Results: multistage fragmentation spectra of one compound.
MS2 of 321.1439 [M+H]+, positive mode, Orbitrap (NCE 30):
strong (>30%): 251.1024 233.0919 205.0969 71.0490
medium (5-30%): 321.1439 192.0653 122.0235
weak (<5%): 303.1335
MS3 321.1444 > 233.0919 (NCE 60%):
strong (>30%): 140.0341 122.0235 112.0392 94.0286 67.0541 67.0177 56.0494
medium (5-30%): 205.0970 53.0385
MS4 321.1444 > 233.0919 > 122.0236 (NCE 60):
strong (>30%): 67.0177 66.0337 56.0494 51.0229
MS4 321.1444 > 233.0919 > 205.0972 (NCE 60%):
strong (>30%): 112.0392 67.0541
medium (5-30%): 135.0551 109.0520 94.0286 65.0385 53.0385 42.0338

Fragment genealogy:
C16H21N2O5+ -(C4H8O2)-> C12H13N2O3+ -(C6H9NO)-> C6H4NO2+
C16H21N2O5+ -(C4H8O2)-> C12H13N2O3+ -(CO)-> C11H13N2O2+
{"formula": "C16H20N2O5", "smiles": "C1(Oc2cc(C(=O)N3CCCC(C(=O)O)C3)ccn2)CCOC1"}
